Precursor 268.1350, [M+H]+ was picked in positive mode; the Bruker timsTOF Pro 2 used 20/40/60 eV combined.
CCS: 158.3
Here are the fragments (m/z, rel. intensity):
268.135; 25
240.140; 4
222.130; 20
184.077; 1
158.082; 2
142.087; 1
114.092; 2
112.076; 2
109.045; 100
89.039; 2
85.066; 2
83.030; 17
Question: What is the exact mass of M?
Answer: 267.1271
Question: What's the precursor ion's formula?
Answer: C14H19FNO3+
Question: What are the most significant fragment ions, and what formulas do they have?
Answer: 240.140 C13H19FNO2+; 222.130 C13H17FNO+; 109.045 C7H6F+
Question: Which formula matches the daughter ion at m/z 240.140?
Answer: C13H19FNO2+
Question: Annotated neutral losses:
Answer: CO (carbon monoxide) to 240.140; CH2O2 (formic acid (or H2O + CO)) to 222.130
Question: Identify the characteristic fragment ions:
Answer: 109.045 = fluorobenzyl
Question: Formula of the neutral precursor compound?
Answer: C14H18FNO3
Question: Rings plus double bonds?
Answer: 6
Question: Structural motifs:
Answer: carboxylic acid; tertiary amine; benzene ring; aryl fluoride
Question: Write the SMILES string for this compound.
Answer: O=C(O)CN(Cc1cccc(F)c1)CC1CCCO1
